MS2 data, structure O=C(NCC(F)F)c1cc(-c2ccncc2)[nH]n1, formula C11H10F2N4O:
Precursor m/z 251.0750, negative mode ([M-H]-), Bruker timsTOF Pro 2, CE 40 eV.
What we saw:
| mass | int |
| ----- | ----- |
| 65.014 | 12 |
| 65.999 | 13 |
| 79.030 | 18 |
| 103.030 | 15 |
| 105.034 | 6 |
| 107.024 | 4 |
| 116.050 | 8 |
| 117.047 | 7 |
| 133.028 | 22 |
| 141.044 | 2 |
| 144.057 | 100 |
| 168.056 | 9 |
| 168.060 | 3 |
| 169.052 | 31 |
| 169.064 | 6 |
| 184.053 | 2 |
| 211.063 | 79 |
Ion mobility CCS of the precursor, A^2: 153.4
